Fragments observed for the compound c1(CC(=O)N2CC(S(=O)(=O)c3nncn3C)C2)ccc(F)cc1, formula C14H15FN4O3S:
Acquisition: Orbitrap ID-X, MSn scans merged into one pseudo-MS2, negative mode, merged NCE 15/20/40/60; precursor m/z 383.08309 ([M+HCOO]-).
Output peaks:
40.00653	30
44.99765	999
55.02999	218
57.97516	61
83.02455	35
146.00214	78
201.04317	30
337.07739	29
383.08188	28
